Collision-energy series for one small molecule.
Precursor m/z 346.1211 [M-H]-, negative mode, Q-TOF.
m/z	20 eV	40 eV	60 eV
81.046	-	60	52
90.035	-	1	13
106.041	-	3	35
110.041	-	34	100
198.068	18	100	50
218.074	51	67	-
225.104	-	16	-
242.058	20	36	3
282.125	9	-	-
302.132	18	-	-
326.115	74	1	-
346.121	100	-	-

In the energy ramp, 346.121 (C17H17FN3O4-) starts as the base peak and 110.041 (C6H5FN-) ends as it.
1. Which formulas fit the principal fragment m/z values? 326.115 C17H16N3O4-, 302.132 C16H17FN3O2-, 218.074 C11H9FN3O-, 198.068 C11H8N3O-, 110.041 C6H5FN-, 106.041 C5H4N3-, 90.035 C6H4N-, 81.046 C4H5N2-
2. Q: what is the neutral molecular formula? C17H18FN3O4
3. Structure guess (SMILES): Cc1c(C(=O)Nc2cc(C(=O)O)ccc2F)cnn1C1CCOCC1
